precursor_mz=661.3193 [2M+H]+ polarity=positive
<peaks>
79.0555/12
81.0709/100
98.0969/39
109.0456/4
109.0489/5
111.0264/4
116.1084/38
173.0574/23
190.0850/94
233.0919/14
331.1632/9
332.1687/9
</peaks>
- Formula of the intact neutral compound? C16H21F3N2O2
- Precursor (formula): C32H43F6N4O4+
- What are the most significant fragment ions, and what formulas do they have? 331.1632 C16H22F3N2O2+; 173.0574 C9H8F3+; 116.1084 C6H14NO+; 98.0969 C6H12N+; 81.0709 C6H9+
- Identify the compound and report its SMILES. CC1(C)C(O)CC1NC(=O)NC(Cc1ccccc1)C(F)(F)F
- Instrument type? Bruker timsTOF Pro 2
- Collision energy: 60 eV
- Collision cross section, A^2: 244.2
